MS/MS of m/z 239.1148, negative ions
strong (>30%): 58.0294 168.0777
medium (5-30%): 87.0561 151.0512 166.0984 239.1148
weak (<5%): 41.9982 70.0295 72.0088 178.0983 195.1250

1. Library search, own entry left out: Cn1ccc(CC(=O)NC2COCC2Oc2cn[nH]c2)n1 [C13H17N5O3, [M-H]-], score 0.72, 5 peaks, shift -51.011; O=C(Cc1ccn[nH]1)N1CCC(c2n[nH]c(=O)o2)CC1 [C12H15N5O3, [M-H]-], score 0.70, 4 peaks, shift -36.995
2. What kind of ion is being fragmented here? [M-H]-
3. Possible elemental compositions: C8H18F2N4S (+0.2 ppm), C10H16N4O3 (-0.7 ppm), C9H20O7 (+4.9 ppm)
4. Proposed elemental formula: C10H16N4O3
5. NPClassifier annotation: Amino acids and Peptides / Small peptides
6. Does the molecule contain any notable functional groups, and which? carboxylic acid, amide, primary amine, imidazole
7. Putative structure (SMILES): Cn1cncc1CC(NC(=O)CCN)C(=O)O
8. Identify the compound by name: Anserine
9. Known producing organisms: Pyropia yezoensis, Caenorhabditis elegans
10. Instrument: Orbitrap ID-X
11. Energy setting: NCE 30
